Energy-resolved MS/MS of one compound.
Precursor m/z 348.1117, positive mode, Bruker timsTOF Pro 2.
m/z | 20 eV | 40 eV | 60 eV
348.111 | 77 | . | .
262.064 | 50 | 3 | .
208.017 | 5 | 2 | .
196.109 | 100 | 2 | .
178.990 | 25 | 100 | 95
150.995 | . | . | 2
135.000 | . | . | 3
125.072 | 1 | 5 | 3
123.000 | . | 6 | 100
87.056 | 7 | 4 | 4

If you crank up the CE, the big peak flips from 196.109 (C9H14N3O2+) to 123.000 (C7H4Cl+).
- Ion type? [M+H]+
- Formula: C17H18ClN3O3
- Substance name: 1-[1-(3-chloro-1-benzofuran-2-carbonyl)piperidin-4-yl]imidazolidin-2-one
- Structure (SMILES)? O=C(c1oc2ccccc2c1Cl)N1CCC(N2CCNC2=O)CC1
